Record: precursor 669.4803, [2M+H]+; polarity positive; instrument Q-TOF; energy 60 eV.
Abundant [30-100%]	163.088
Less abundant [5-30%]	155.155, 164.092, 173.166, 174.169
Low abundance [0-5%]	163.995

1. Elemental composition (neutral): C18H30N4O2
2. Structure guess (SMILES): Cc1cc(C)c(NC(=O)N2CCN(CC(C)(C)O)C(C)C2)c(C)n1
